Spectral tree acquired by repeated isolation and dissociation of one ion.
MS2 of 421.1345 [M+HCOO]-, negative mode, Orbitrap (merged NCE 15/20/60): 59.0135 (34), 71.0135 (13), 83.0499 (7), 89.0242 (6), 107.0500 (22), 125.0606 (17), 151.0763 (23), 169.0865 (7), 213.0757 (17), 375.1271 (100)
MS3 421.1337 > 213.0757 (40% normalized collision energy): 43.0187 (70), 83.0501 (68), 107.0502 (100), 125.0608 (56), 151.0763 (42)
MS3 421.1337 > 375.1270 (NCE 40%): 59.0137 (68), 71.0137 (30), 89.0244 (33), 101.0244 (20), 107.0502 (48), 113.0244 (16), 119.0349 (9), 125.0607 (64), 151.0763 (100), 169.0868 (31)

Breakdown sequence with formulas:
C17H25O12- -(C7H12O7)-> C10H13O5-
C17H25O12- -(CH2O2)-> C16H23O10-
formula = C16H24O10
np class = Terpenoids > Monoterpenoids
smiles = CC1(O)CCC2C(C(=O)O)=COC(OC3OC(CO)C(O)C(O)C3O)C21
name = Mussaenosidic acid
reported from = Cistanche tubulosa, Cistanche phelypaea and 14 more
